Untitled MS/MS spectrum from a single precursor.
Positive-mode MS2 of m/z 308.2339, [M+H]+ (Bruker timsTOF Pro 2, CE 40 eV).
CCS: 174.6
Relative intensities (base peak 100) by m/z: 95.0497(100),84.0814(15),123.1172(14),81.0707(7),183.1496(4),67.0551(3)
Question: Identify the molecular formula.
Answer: C17H29N3O2
Question: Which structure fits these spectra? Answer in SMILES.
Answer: CC(c1ccco1)N(C)C(=O)NC1CC(C)(C)NC(C)(C)C1
